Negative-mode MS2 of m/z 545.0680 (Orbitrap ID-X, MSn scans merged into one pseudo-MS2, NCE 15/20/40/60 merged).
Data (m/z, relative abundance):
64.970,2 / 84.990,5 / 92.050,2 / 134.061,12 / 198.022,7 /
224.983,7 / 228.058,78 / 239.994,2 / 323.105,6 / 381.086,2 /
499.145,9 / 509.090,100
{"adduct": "[M+Cl]-", "formula": "C24H22ClF3N2O3S", "fragments": "509.090 C24H21ClF3N2O3S-, 228.058 C14H11ClN-, 198.022 C8H8NO3S-", "smiles": "O=S(=O)(NCCCN1c2ccccc2CCc2ccc(Cl)cc21)c1ccc(OC(F)(F)F)cc1", "name": "RTC-5"}
